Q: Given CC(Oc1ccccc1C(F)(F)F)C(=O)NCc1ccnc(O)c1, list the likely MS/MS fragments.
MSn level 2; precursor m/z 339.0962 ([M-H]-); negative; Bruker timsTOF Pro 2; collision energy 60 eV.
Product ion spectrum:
<pre>
94.030=17 C5H4NO-
119.025=4
121.007=3
121.010=3
121.040=12 C6H5N2O-
141.014=4
141.017=3
161.022=100 C7H4F3O-
162.043=3 C8H6N2O2-
</pre>
